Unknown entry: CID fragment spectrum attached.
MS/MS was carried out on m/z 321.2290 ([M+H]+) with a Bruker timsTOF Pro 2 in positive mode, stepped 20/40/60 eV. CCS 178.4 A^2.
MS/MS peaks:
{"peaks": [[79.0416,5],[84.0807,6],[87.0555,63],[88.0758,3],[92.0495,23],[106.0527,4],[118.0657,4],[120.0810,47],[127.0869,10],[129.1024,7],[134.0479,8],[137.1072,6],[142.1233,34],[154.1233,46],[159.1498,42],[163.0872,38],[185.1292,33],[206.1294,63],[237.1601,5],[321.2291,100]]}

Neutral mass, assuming [M+H]+: 321.2290 - 1.0073 = 320.2217 Da.
With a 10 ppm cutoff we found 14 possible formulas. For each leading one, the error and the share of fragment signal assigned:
C17H28N4O2 +1.6 ppm, 100%
C14H29FN4O3 -2.0 ppm, 56%
C10H25FN10O +6.4 ppm, 67%
Formula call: C17H28N4O2 | +1.6 ppm | RDBE 6
Which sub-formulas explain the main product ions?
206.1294 C11H16N3O+, loss of C6H13NO
163.0872 C9H11N2O+, loss of C8H18N2O
159.1498 C8H19N2O+, loss of C9H10N2O
154.1233 C9H16NO+, loss of C8H13N3O
142.1233 C8H16NO+, loss of C9H13N3O
120.0810 C8H10N+, loss of C9H19N3O2
87.0555 C3H7N2O+, loss of C14H22N2O
Final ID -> C1C(C)OC(C)CN1CCNC(=O)NC(CC)c1ccncc1 | C17H28N4O2
